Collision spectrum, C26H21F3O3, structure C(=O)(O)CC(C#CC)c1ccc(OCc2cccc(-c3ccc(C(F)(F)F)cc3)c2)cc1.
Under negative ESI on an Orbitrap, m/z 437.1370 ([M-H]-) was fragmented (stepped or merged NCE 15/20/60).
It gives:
93.0343:4[C6H5O-] 143.0502:100[C10H7O-] 156.0582:5[C11H8O-] 157.0660:58[C11H9O-] 158.0737:76[C11H10O-] 201.0556:28[C12H9O3-] 202.0634:34[C12H10O3-] 221.0580:14[C13H8F3-] 393.1458:81[C25H20F3O-] 437.1355:40[C26H20F3O3-]
